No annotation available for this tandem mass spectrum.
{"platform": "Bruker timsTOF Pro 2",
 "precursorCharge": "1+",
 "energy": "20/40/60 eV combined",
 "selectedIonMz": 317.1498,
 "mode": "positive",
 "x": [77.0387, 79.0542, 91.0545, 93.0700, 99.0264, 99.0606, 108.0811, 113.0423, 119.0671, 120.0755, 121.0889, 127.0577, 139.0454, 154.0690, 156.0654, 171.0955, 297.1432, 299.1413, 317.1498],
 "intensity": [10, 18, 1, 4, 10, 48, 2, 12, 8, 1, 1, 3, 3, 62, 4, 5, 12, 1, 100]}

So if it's [M+H]+, the molecule itself is 317.1498 - 1.0073 = 316.1425 Da.
48 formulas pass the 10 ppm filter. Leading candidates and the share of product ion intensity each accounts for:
C15H22F2N2OS +1.4 ppm, 100%
C18H21FN2S +5.0 ppm, 93%
C15H25FN2S2 -5.7 ppm, 93%
C8H19F3N8S +6.2 ppm, 94%
Annotation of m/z 299.1413 as C15H21F2N2S+ requires C15H22F2N2OS; C8H19F3N8S cannot supply it.
Result: C15H22F2N2OS explains the most MS/MS signal at +1.4 ppm, RDBE 5.
Annotated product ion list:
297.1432 C15H22FN2OS+, loss of hydrogen fluoride (FH)
171.0955 C8H15N2S+, loss of C7H8F2O
154.0690 C8H12NS+, loss of C7H11F2NO
119.0671 C6H9F2+, loss of C9H14N2OS
99.0606 C6H8F+, loss of C9H15FN2OS
79.0542 C6H7+, loss of C9H16F2N2OS
77.0387 C6H5+, loss of C9H18F2N2OS
Give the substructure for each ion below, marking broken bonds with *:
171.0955 *NCc1nc(C(C)(C)C)cs1
154.0690 *Cc1nc(C(C)(C)C)cs1
119.0671 *C1CCC(F)(F)CC1
Record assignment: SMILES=CC(C)(C)c1csc(CNC(=O)C2CCC(F)(F)CC2)n1; formula=C15H22F2N2OS
